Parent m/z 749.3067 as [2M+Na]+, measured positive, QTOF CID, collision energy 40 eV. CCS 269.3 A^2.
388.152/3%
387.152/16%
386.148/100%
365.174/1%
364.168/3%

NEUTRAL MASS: 363.1583
FORMULA: C21H21N3O3
FRAGMENTS: 386.148 C21H21N3NaO3+
